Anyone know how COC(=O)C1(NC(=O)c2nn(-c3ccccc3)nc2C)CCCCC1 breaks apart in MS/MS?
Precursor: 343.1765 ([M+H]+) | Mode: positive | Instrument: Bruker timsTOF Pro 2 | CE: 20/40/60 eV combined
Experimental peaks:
77.0389 7 C6H5+
81.0701 4 C6H9+
90.0342 2
103.0545 4
117.0452 16
186.0667 100 C10H8N3O+
283.1562 64 C16H19N4O+
Ion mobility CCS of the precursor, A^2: 182.8
